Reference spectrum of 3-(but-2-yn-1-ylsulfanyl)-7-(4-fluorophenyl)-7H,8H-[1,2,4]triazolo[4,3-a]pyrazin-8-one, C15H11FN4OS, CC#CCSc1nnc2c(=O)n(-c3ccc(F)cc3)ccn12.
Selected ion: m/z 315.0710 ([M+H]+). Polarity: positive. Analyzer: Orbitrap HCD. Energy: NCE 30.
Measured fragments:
53.039 | 45 = C4H5+; 85.011 | 31 = C4H5S+; 100.021 | 26; 122.040 | 165; 136.056 | 27; 167.027 | 151; 176.062 | 204; 205.065 | 160; 231.068 | 32 = C11H8FN4O+; 256.088 | 26; 260.065 | 38; 262.032 | 262 = C11H7FN4OS+; 263.040 | 999 = C11H8FN4OS+; 275.040 | 34 = C12H8FN4OS+; 282.092 | 33; 287.076 | 52 = C14H12FN4S+; 288.061 | 33; 315.071 | 459 = C15H12FN4OS+
